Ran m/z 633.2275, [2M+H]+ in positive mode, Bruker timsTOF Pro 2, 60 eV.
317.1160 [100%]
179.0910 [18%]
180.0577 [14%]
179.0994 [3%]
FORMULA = C16H17ClN4O
SMILES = c1ccc(Cl)cc1C1CN(C(=O)C2CCc3nncn3C2)C1
